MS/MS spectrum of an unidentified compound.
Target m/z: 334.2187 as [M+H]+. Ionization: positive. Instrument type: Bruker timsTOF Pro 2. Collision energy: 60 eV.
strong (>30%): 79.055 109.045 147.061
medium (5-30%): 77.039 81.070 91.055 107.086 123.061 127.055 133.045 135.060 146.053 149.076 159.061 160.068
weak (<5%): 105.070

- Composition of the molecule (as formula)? C20H28FNO2
- Output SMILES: c1c(F)cccc1C1(CNC(=O)CCC2CCCC2)CCOCC1
